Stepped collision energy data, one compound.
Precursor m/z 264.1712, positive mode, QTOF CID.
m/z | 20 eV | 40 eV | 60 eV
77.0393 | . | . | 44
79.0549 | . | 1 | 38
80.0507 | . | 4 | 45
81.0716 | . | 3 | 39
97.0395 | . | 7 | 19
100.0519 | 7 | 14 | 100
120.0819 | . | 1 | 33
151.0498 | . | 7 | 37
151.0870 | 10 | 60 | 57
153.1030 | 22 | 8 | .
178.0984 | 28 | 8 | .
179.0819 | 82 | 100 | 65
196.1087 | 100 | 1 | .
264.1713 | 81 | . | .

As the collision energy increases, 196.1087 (C9H14N3O2+) gives way to 100.0519 (C3H6N3O+) as the dominant ion.
ADDUCT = [M+H]+
FRAGMENTS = 196.1087 C9H14N3O2+; 179.0819 C9H11N2O2+; 178.0984 C9H12N3O+; 153.1030 C8H13N2O+; 151.0870 C8H11N2O+; 151.0498 C7H7N2O2+; 100.0519 C3H6N3O+; 97.0395 C4H5N2O+
FORMULA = C14H21N3O2
SMILES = O=C(Cc1noc(CC2CCC2)n1)NC1CCCC1
